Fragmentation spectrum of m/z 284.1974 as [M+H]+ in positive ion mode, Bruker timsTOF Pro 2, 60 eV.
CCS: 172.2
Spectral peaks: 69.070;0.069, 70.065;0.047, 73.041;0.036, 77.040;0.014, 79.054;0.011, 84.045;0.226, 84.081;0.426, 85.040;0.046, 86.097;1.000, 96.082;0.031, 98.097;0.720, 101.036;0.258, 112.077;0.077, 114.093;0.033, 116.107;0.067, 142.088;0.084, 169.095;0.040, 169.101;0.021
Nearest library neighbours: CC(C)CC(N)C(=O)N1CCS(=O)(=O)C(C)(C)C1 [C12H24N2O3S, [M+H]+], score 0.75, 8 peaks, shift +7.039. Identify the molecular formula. C14H25N3O3. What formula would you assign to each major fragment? 142.088 C7H12NO2+; 112.077 C6H10NO+; 101.036 C3H5N2O2+; 98.097 C6H12N+; 86.097 C5H12N+; 84.081 C5H10N+; 84.045 C4H6NO+; 69.070 C5H9+. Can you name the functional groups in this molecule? amide, urea, piperidine, morpholine. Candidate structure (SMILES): CC1CN(C(=O)NCC(=O)N2CCCCC2)CC(C)O1.
